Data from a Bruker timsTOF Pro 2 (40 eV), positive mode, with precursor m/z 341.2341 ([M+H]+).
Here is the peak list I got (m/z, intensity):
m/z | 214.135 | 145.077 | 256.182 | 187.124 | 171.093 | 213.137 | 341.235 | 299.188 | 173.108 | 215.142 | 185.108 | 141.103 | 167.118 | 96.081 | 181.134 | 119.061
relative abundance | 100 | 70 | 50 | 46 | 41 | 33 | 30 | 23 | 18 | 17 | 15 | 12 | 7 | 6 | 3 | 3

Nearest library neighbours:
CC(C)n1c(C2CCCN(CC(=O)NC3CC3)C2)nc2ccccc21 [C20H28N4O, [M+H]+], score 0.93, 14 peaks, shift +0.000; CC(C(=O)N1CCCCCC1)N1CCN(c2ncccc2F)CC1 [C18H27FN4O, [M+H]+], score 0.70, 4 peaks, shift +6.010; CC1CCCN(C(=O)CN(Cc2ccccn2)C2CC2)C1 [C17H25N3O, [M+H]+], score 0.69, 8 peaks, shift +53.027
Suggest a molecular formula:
C20H28N4O
Interpreted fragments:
256.182 C16H22N3+, 214.135 C13H16N3+, 145.077 C9H9N2+
Enter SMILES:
C=CCNC(=O)CN1CCCC(c2nc3ccccc3n2C(C)C)C1
